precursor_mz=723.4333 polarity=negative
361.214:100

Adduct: [2M-H]-
Formula: C20H30N2O4
Fragments: 361.214 C20H29N2O4-
Instrument: Bruker timsTOF Pro 2
Collision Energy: 20 eV
Ccs: 275.5
